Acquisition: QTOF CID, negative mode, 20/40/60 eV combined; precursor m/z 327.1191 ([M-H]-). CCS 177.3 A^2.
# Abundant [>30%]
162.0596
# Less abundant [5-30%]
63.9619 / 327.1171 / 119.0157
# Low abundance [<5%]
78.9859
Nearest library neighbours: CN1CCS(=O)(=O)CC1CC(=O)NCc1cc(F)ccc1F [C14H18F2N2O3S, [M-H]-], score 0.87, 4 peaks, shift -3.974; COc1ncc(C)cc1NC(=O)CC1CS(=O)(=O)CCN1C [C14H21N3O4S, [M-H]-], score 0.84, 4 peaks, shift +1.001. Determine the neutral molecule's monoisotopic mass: 328.1257. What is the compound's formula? C15H21FN2O3S. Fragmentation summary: 162.0596 C6H12NO2S-; 78.9859 CH3O2S-; 63.9619 O2S-. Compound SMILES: Cc1cc(CNC(=O)CC2CS(=O)(=O)CCN2C)ccc1F.
